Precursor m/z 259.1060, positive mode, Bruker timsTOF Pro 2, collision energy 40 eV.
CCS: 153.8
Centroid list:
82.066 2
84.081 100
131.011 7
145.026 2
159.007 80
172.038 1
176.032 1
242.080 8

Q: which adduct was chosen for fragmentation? [M+H]+
Elemental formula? C12H13F3N2O
Suggested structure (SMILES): O=C(NC1CCCNC1)c1ccc(F)c(F)c1F
